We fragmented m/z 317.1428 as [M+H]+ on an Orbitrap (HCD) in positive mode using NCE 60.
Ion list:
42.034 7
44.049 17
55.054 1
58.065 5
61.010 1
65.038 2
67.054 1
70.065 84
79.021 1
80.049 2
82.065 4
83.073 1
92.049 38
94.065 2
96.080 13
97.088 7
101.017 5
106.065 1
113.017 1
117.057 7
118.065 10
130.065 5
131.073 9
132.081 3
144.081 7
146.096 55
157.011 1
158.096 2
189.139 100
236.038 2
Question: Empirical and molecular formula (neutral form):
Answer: C16H20N4OS
Question: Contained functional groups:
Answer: amide; tertiary amine; pyridine; piperidine; thiazole
Question: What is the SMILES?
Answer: n1cccc(CC2CCN(CC(=O)Nc3nccs3)CC2)c1
